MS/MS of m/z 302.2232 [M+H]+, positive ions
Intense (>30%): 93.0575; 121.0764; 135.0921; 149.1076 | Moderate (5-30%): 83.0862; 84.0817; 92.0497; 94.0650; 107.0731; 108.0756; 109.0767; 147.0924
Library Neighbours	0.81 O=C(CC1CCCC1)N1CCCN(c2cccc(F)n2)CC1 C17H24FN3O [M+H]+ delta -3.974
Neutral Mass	301.2154
Formula	C18H27N3O
Smiles	Cc1cc(N2CCCN(C(=O)CC3CCCC3)CC2)ccn1
Instrument	Bruker timsTOF Pro 2
Collision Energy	60 eV
Ccs	172.1
